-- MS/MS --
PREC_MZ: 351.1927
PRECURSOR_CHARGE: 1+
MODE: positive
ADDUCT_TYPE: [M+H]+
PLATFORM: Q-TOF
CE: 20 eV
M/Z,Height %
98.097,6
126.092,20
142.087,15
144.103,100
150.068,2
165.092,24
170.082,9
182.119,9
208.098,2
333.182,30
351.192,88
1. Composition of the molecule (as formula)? C18H26N2O5
2. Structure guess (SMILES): COc1ccc(OC)c(CCNC(=O)N2CCC(C)C(C(=O)O)C2)c1
